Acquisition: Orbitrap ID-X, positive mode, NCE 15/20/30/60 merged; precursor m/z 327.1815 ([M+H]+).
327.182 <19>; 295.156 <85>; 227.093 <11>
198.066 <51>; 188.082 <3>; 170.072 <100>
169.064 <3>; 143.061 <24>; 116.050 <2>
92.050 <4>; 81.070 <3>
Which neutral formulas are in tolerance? C18H22N4O2 (-0.2 ppm), C18H30OS2 (+1.3 ppm), C15H31FO2S2 (-2.2 ppm); 17 CHNOPSFCl formulas within 5 ppm
Predicted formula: C18H22N4O2
Proposed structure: COC1(C)CCN(C(=O)c2cccc(Nc3cnccn3)c2)CC1
Compound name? N-[3-(4-methoxy-4-methylpiperidine-1-carbonyl)phenyl]pyrazin-2-amine
